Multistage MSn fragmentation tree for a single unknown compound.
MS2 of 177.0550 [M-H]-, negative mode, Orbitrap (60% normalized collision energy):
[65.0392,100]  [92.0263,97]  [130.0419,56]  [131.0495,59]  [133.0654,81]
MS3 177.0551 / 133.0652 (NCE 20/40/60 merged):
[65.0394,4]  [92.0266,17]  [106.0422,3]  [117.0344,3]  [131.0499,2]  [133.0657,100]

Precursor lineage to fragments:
C10H9O3-, minus CO2 gives C9H9O-
Question: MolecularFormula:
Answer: C10H10O3
Question: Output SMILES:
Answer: O=C(O)C1CC1c1cccc(O)c1
Question: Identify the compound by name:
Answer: 2-(3-hydroxyphenyl)cyclopropane-1-carboxylic acid
